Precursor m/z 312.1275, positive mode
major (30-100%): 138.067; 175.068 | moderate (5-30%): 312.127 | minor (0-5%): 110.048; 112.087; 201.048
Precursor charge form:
[M+H]+
Monoisotopic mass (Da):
311.1194
Elemental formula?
C13H15F2N5O2
Give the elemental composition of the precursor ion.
C13H16F2N5O2+
What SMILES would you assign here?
Cc1n[nH]c(C)c1NC(=O)Nc1cccc(OCC(F)F)n1
Proper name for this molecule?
1-[6-(2,2-difluoroethoxy)pyridin-2-yl]-3-(3,5-dimethyl-1H-pyrazol-4-yl)urea
MS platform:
Bruker timsTOF Pro 2
Which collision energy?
20 eV
Collision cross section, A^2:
168.8
